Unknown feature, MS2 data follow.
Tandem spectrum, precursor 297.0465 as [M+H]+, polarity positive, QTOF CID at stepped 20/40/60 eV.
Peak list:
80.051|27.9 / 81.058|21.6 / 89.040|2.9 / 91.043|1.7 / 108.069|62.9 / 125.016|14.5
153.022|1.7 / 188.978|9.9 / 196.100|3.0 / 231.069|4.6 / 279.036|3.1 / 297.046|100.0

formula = C13H13ClN2O2S
smiles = c1(C)cccc(NS(=O)(=O)c2ccc(Cl)c(C)c2)n1
